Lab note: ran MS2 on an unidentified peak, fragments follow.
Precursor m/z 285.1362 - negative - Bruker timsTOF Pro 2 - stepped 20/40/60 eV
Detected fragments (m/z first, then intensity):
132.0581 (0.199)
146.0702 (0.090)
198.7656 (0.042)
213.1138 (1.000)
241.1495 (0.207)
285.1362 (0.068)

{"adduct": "[M-H]-", "formula": "C15H18N4O2", "groups": "carboxylic acid, pyrazole, pyrimidine", "smiles": "Cc1n[nH]c(C)c1C=Cc1ncc(C(=O)O)c(C(C)C)n1"}
